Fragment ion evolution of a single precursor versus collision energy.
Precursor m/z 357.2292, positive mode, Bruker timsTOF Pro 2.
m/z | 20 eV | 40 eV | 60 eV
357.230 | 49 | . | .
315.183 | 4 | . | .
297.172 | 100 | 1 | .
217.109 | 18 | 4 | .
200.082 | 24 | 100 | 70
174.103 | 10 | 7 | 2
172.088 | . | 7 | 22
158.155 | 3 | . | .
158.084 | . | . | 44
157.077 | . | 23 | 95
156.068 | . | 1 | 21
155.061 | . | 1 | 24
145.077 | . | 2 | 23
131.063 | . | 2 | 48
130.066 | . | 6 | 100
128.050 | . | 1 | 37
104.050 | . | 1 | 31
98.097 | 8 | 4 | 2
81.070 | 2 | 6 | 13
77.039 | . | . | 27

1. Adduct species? [M+H]+
2. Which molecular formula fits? C20H28N4O2
3. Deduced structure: Cc1nn(-c2ccccc2)cc1NC(=O)NC1CCC(OC(C)C)CC1
4. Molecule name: 3-(3-methyl-1-phenyl-1H-pyrazol-4-yl)-1-[4-(propan-2-yloxy)cyclohexyl]urea
